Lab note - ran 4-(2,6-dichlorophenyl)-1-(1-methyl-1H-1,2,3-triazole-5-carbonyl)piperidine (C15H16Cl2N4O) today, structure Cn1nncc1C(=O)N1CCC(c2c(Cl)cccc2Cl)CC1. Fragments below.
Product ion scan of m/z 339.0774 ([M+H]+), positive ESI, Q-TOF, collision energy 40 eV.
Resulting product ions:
ProductMz	rel. int.	label
141.070	5	C11H9+
142.078	20	C11H10+
143.086	26	C11H11+
149.016	3	C9H6Cl+
150.024	6	C9H7Cl+
158.977	65	C7H5Cl2+
163.031	6	C10H8Cl+
170.977	3	C8H5Cl2+
172.993	3	C8H7Cl2+
177.048	38	C11H10Cl+
178.055	76	C11H11Cl+
184.993	31	C9H7Cl2+
199.008	3	C10H9Cl2+
212.988	4	C10H7Cl2O+
213.024	41	C11H11Cl2+
228.034	8	C11H12Cl2N+
256.030	8	C12H12Cl2NO+
339.078	100	C15H17Cl2N4O+
